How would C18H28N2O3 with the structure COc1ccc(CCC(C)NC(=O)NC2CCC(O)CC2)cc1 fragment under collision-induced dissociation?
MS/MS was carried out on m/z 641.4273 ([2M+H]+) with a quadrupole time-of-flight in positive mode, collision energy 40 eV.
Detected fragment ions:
m/z 116.1069: 15 C6H14NO+ / 121.0649: 20 C8H9O+ / 163.1124: 8 C11H15O+ / 180.1390: 97 C11H18NO+ / 321.2172: 100 C18H29N2O3+
